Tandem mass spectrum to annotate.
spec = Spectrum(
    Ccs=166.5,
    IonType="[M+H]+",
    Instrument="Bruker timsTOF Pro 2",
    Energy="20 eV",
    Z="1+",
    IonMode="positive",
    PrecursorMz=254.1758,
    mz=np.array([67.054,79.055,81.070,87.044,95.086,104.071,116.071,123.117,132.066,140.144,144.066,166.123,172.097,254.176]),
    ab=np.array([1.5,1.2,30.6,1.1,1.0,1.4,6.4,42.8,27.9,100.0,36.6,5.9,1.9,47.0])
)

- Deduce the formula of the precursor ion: C14H24NO3+
- Major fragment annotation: 144.066 C6H10NO3+; 140.144 C9H18N+; 123.117 C9H15+
- Which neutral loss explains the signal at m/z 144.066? C8H14
- Elemental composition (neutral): C14H23NO3
- How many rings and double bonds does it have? 4
- Suggested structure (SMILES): N(C(=O)C1(O)CCOC1)C1CC1C1CCCCC1
